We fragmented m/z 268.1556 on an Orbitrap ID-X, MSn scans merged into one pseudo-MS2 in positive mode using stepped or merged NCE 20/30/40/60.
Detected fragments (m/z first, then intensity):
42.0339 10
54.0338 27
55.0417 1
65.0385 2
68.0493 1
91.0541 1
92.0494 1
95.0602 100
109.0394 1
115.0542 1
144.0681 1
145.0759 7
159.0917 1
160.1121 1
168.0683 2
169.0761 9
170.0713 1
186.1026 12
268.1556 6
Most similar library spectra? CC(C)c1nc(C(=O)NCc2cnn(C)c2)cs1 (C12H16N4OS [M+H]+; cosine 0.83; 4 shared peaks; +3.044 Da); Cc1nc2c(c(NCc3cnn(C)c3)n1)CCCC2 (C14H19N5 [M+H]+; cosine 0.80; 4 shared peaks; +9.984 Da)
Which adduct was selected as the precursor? [M+H]+
Assigned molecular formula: C15H17N5
Formula, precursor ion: C15H18N5+
Which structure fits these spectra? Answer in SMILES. Cc1ccnn1-c1ccccc1NCc1nccn1C
